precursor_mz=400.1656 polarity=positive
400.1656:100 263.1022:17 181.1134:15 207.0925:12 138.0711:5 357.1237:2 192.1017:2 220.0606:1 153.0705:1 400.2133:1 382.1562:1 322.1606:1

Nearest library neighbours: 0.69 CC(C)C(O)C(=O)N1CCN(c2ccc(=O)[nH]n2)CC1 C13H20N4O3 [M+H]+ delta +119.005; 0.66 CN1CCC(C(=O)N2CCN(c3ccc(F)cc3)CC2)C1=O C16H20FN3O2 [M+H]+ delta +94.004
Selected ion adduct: [M+H]+
Monoisotopic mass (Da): 399.1594
Which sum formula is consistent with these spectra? C21H22FN3O4
Which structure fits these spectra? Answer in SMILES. CC1(C)Oc2ccc(NC(=O)C(=O)N3CCN(c4ccc(F)cc4)CC3)cc2O1
Instrument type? Orbitrap ID-X
CE: 15% (normalized)
